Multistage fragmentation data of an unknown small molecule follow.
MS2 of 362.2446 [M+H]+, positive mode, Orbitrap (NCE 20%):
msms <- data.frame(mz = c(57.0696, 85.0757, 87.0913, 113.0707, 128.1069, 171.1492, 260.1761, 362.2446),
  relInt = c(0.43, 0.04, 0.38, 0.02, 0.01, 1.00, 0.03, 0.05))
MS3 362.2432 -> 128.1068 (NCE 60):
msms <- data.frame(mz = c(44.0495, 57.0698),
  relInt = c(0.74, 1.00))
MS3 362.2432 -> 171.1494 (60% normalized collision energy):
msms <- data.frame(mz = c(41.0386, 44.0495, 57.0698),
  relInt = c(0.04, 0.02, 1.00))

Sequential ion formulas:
C20H32N3O3+ -(C13H18N2O2)-> C7H14NO+
C20H32N3O3+ -(C11H13NO2)-> C9H19N2O+
State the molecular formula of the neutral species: C20H31N3O3
Predicted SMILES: O(C)c1cccc(CCCNC(=O)N2CCN(C(=O)C(C)(C)C)CC2)c1
